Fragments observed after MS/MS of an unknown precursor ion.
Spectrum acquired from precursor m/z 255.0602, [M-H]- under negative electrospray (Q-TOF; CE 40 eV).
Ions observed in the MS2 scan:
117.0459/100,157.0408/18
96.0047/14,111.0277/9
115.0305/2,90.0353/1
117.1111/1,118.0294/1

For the [M-H]- case the neutral comes to 255.0602 + 1.0073 = 256.0675 Da.
Elemental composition C14H12N2OS (+1.7 ppm, RDBE 10), picked from 27 formulas within 10 ppm.
Given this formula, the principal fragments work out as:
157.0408 C9H5N2O-, loss of C5H6S
117.0459 C7H5N2-, loss of C7H6OS
111.0277 C6H7S-, loss of C8H4N2O
96.0047 C5H4S-, loss of C9H7N2O
Bond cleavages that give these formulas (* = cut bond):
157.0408 *CC(=O)Nc1ccc(C#N)cc1
117.0459 *Nc1ccc(C#N)cc1
111.0277 *CCc1ccsc1
96.0047 *Cc1ccsc1
Conclusion: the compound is N#Cc1ccc(NC(=O)CCc2ccsc2)cc1, formula C14H12N2OS.
